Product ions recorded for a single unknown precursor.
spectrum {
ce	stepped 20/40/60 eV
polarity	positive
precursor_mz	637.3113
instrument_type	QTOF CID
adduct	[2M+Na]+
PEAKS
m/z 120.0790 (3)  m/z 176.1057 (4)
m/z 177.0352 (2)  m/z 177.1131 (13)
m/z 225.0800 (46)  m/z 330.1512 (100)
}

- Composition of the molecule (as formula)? C17H25NO2S
- SMILES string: Cc1ccccc1CS(=O)C(C)C(=O)NC1CCCCC1
